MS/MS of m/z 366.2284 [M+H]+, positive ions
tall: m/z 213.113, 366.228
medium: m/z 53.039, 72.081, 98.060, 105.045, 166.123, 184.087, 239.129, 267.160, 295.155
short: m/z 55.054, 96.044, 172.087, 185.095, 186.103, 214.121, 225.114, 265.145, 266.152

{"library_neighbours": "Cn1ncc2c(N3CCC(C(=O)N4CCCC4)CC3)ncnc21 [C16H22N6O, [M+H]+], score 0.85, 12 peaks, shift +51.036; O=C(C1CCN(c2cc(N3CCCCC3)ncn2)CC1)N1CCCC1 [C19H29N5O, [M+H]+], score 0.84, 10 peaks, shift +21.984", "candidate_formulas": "C13H28F5N5O (-0.8 ppm), C21H27N5O (-1.2 ppm), C18H36FNOS2 (-3.0 ppm), C18H28FN5O2 (-4.3 ppm), C15H32ClN5O3 (+4.8 ppm); 12 CHNOPSFCl formulas within 5 ppm", "formula": "C21H27N5O", "neutral_losses": "C4H9N (pyrrolidine) to 295.155", "smiles": "CCc1cc(N2CCC(C(=O)N3CCCC3)CC2)nc(-c2ccccn2)n1", "instrument": "Orbitrap ID-X, MSn scans merged into one pseudo-MS2", "collision_energy": "stepped or merged NCE 20/40/60"}
